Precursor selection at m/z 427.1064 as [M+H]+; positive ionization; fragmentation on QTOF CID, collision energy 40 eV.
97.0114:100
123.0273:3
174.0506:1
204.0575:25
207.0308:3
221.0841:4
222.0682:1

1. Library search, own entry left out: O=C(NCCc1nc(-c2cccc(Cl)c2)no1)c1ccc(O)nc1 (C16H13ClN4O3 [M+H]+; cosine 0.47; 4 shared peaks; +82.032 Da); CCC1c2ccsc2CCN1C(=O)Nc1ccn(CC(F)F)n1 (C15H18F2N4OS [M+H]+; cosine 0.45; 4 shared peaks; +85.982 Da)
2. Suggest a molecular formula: C21H19FN4OS2
3. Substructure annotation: amide; benzene ring; thiophene; aryl fluoride
4. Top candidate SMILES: Cc1nc(C(=O)N(CCc2cccs2)Cc2cccs2)nn1-c1ccc(F)cc1
